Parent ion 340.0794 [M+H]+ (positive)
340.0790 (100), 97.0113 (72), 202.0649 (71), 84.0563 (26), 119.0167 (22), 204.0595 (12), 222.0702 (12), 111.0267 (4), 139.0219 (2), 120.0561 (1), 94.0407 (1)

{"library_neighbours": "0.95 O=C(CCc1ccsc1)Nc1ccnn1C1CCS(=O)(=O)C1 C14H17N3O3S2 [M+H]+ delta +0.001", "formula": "C14H17N3O3S2", "precursor_ion": "C14H18N3O3S2+", "groups": "amide; sulfone; thiophene; pyrazole", "smiles": "O=C(CCc1cccs1)Nc1ccnn1C1CCS(=O)(=O)C1", "instrument": "Bruker timsTOF Pro 2", "collision_energy": "stepped 20/40/60 eV", "ccs": "170.7"}
